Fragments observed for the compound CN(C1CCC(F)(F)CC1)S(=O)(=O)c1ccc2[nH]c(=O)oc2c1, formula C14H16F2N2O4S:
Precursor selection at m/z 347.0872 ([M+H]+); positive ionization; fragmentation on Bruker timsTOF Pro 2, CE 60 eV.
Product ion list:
162.029 (rel. int. 9)
150.019 (rel. int. 10)
140.106 (rel. int. 5)
134.024 (rel. int. 67)
106.029 (rel. int. 100)
99.060 (rel. int. 9)
91.055 (rel. int. 22)
86.060 (rel. int. 3)
80.013 (rel. int. 4)
79.055 (rel. int. 9)
78.034 (rel. int. 58)
77.039 (rel. int. 4)
Collision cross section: 176.5
